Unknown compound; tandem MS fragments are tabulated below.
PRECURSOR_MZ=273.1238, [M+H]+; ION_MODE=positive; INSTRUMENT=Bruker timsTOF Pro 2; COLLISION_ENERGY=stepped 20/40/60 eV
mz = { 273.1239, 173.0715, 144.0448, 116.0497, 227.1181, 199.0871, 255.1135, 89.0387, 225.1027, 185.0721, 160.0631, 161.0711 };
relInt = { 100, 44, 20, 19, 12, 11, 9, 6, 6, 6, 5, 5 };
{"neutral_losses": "CH2O2 (formic acid (or H2O + CO)) to 227.1181; C3H6O2 (C3H6O2 (methyl acetate or propionic acid)) to 199.0871", "formula": "C15H16N2O3", "smiles": "O=C(O)C1CCN(c2ccc3cccc(O)c3n2)CC1"}
